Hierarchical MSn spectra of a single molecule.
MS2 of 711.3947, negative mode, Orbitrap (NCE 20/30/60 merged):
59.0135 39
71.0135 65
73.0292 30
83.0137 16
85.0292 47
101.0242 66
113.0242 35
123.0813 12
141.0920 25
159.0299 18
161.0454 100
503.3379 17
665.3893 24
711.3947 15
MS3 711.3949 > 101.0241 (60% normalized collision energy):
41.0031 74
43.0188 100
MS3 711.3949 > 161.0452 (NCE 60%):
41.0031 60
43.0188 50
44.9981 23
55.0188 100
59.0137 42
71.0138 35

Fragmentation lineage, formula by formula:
C37H59O13- -(C33H54O10)-> C4H5O3-
C37H59O13- -(C31H50O8)-> C6H9O5-
{"adduct": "[M+HCOO]-", "formula": "C36H58O11", "smiles": "CC(C)=CCC(O)C(C)(O)C1C(O)CC2(C)C3CC=C4C(CC(O)C(OC5OC(CO)C(O)C(O)C5O)C4(C)C)C3(C)C(=O)CC12C"}
